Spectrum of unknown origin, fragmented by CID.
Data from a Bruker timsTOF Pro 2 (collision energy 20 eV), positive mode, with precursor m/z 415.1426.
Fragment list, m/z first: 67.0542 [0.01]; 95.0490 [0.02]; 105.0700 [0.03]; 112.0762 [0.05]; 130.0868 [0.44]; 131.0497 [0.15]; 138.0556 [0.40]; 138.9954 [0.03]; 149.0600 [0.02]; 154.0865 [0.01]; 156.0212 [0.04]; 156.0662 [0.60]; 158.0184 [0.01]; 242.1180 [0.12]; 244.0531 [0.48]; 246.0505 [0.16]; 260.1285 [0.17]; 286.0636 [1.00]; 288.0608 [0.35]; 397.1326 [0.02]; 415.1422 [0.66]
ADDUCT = [M+H]+
NEUTRAL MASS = 414.1346
PRECURSOR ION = C22H24ClN2O4+
FRAGMENTS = 286.0636 C16H13ClNO2+; 260.1285 C15H18NO3+; 244.0531 C14H11ClNO+; 242.1180 C15H16NO2+; 156.0662 C7H10NO3+; 138.0556 C7H8NO2+; 131.0497 C9H7O+; 130.0868 C6H12NO2+
FORMULA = C22H23ClN2O4
RDBE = 12
GROUPS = carboxylic acid; amide; benzene ring; aryl chloride
SMILES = O=C(CC(NC(=O)c1ccccc1Cl)c1ccccc1)NC1CCC(C(=O)O)C1
NAME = rac-(1R,3S)-3-{3-[(2-chlorophenyl)formamido]-3-phenylpropanamido}cyclopentane-1-carboxylic acid
